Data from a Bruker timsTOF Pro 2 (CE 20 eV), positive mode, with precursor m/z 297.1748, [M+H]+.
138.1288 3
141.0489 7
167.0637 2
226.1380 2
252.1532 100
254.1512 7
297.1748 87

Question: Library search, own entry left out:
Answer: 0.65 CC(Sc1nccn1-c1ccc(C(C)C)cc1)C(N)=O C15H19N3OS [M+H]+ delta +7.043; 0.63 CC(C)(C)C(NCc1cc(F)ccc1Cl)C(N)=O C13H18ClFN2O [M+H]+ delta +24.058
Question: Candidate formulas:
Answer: C14H24N4OS (+1.5 ppm), C9H19F3N8 (-3.2 ppm), C12H26FN2O3P (+3.4 ppm), C16H25ClN2O (+6.7 ppm), C10H24N4O6 (-7.0 ppm); 18 CHNOPSFCl formulas within 10 ppm
Question: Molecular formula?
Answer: C14H24N4OS
Question: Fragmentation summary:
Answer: 252.1532 C13H22N3S+, 141.0489 C6H9N2S+, 138.1288 C9H16N+
Question: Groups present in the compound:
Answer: amide, tertiary amine, piperazine, thiazole
Question: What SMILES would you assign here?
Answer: CCCCC(C(N)=O)N1CCN(c2nc(C)cs2)CC1
